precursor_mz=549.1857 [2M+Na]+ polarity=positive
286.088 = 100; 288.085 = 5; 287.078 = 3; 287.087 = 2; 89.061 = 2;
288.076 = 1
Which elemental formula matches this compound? C14H17NO2S. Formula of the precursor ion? C28H34N2NaO4S2+. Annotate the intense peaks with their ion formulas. 286.088 C14H17NNaO2S+. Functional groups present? amide, thioether, benzene ring. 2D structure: O=C(NCC1CCSC1)C1Cc2ccccc2O1. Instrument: Bruker timsTOF Pro 2. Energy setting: 20/40/60 eV combined. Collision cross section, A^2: 236.1.
